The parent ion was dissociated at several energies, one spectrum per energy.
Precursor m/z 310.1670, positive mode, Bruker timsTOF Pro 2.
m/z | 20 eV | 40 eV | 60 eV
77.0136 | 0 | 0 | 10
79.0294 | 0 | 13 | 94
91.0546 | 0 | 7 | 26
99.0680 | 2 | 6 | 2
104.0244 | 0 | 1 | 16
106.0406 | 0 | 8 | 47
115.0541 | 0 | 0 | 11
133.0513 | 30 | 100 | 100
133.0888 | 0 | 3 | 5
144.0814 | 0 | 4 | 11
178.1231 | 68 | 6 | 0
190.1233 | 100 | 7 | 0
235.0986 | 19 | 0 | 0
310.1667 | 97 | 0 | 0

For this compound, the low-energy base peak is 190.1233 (C12H16NO+) and the high-energy base peak is 133.0513 (C6H5N4+).
Adduct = [M+H]+
Fragments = 235.0986 C14H11N4+; 190.1233 C12H16NO+; 178.1231 C11H16NO+; 144.0814 C10H10N+; 133.0513 C6H5N4+; 115.0541 C9H7+; 106.0406 C5H4N3+; 104.0244 C5H2N3+
Formula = C17H19N5O
Smiles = CN1CCOC(CNc2nccnc2C#N)C1c1ccccc1
